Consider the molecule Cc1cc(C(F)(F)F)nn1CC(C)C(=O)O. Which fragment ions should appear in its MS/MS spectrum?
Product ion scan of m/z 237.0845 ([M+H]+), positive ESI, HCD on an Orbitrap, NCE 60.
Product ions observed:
41.038:100 = C3H5+; 43.018:4 = C2H3O+; 45.033:5 = C2H5O+; 54.010:3 = C3H2O+; 59.049:5 = C3H7O+; 69.033:52 = C4H5O+; 86.003:5; 115.054:5; 128.062:5; 131.041:3 = C5H5F2N2+; 142.052:5; 149.051:3; 184.075:11 = C9H11FNO2+
